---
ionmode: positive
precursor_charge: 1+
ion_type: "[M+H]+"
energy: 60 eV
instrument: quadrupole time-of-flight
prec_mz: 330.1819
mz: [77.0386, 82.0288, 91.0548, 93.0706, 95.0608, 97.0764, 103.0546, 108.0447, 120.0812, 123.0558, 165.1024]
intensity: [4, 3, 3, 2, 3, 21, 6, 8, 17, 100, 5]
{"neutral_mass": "329.1739", "precursor_ion": "C18H24N3O3+", "fragments": "123.0558 C6H7N2O+; 120.0812 C8H10N+; 108.0447 C6H6NO+; 103.0546 C8H7+; 97.0764 C5H9N2+", "diagnostic_ions": "91.0548 = benzyl/tropylium, 77.0386 = phenyl", "formula": "C18H23N3O3", "rdbe": "9", "groups": "carboxylic acid, amide, benzene ring, pyrazole", "smiles": "CCCn1nc(C)c(C(=O)Nc2ccc(C(C)C(=O)O)cc2)c1C"}
